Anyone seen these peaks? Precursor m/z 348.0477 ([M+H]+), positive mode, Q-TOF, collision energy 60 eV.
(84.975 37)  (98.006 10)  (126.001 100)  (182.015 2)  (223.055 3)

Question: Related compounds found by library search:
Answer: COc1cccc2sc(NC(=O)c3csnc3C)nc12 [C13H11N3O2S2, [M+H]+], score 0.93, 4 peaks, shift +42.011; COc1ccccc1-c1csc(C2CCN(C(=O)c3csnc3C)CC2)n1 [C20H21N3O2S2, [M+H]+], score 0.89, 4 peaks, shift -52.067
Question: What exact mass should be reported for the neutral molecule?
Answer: 347.0398
Question: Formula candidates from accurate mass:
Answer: C13H13ClF2N3O2P (+0.7 ppm), C15H13N3O3S2 (+1.7 ppm), C9H11Cl2N9O2 (-2.5 ppm), C7H14F4NO8P (+3.2 ppm); 112 CHNOPSFCl formulas within 10 ppm
Question: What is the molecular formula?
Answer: C15H13N3O3S2
Question: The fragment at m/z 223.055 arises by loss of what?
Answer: C5H3NOS
Question: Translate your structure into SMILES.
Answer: Cc1nscc1C(=O)Nc1nc2cc3c(cc2s1)OCCCO3
